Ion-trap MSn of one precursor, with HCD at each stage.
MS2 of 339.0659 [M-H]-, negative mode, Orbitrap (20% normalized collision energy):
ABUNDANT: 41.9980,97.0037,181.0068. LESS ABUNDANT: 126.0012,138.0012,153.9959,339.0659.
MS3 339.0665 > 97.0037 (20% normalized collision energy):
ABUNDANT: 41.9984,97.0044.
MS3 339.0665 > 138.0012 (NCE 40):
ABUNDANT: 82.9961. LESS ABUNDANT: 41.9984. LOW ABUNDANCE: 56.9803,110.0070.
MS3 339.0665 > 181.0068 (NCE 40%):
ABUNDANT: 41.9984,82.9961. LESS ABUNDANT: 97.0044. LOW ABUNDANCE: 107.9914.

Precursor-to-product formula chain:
C15H11N6O2S- -(C9H7N5O)-> C6H4NOS-
formula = C15H12N6O2S
smiles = Cn1nnc2ccc(-c3noc(CNC(=O)c4cccs4)n3)cc21
